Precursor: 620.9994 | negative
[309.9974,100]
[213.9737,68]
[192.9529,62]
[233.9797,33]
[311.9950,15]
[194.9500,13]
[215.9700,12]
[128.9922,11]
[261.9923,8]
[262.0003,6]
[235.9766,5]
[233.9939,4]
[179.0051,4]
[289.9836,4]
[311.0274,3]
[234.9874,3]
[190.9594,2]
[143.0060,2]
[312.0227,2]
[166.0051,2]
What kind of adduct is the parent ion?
[2M-H]-
Chemical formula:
C10H11ClFNO5S
What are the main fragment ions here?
233.9797 C8H6ClFNO2S-, 213.9737 C8H5ClNO2S-, 192.9529 C6H3ClFO2S-
Give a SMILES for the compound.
COCC(NS(=O)(=O)c1cccc(Cl)c1F)C(=O)O
Name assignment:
2-(3-chloro-2-fluorobenzenesulfonamido)-3-methoxypropanoic acid
Instrument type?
Bruker timsTOF Pro 2
Energy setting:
40 eV
Collision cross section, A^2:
218.3
